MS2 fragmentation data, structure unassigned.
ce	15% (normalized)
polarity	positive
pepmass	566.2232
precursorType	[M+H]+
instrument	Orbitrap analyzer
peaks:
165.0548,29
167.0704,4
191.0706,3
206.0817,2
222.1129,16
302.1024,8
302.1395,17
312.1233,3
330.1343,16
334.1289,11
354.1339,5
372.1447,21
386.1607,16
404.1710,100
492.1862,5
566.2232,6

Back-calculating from [M+H]+, 566.2232 - 1.0073 yields a neutral mass of 565.2159 Da.
Got 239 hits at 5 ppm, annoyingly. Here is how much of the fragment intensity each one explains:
C27H35NO12 0.0 ppm, 100%
C27H40ClF3NO2PS +0.2 ppm, 100%
C27H34F3N5OS2 +0.4 ppm, 98%
C22H32N9O7P -0.5 ppm, 100%
C28H34ClF2N3O5 +0.7 ppm, 98%
Tie-break: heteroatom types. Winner C27H35NO12 (0.0 ppm, RDBE 11); runner-up C22H32N9O7P needs more element kinds.
My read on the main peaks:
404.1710 C21H26NO7+, loss of an anhydrohexose (C6H10O5)
386.1607 C21H24NO6+, loss of a hexose (C6H12O6)
372.1447 C20H22NO6+, loss of C7H14O6
330.1343 C18H20NO5+, loss of C9H16O7
302.1395 C17H20NO4+, loss of C10H16O8
222.1129 C12H16NO3+, loss of C15H20O9
165.0548 C9H9O3+, loss of C18H27NO9
Identified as Ipecoside (C27H35NO12); SMILES: C=CC1C(OC2OC(CO)C(O)C(O)C2O)OC=C(C(=O)OC)C1CC1c2cc(O)c(O)cc2CCN1C(C)=O
Natural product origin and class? Alkaloids; Tyrosine alkaloids
Family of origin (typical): Rubiaceae
